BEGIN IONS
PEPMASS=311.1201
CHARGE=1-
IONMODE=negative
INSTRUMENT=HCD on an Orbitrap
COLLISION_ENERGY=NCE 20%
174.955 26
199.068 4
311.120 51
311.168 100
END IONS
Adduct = [M-H]-
Formula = C18H17FN2O2
Rdbe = 11
